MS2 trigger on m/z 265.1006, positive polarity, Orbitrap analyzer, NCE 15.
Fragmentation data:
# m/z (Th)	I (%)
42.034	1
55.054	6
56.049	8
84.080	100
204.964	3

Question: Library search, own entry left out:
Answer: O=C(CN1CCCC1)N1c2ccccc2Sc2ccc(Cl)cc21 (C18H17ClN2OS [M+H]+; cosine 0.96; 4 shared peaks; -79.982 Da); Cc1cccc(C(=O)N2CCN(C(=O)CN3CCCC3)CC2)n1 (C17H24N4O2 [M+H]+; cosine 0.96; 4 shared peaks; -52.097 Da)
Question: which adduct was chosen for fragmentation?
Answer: [M+H]+
Question: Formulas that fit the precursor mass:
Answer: C13H16N2O2S (+0.3 ppm), C11H10F2N6 (-0.7 ppm), C13H13F5 (-1.6 ppm), C8H17ClN6S (+3.5 ppm), C10H17FN2O3S (-4.0 ppm); 11 CHNOPSFCl formulas within 5 ppm
Question: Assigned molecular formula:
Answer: C13H16N2O2S
Question: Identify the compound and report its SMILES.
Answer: COc1ccc2nc(OC3CCNCC3)sc2c1
